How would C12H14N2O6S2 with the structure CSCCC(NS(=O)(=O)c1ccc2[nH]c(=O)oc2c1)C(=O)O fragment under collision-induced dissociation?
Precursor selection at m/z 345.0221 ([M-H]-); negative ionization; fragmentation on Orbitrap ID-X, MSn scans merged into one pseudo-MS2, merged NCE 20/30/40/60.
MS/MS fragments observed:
345.020 9
212.996 3
209.988 19
197.986 19
165.999 10
134.024 100
117.996 3
110.957 7
90.035 17
64.970 32
63.962 6
50.003 10
46.996 11
41.998 31
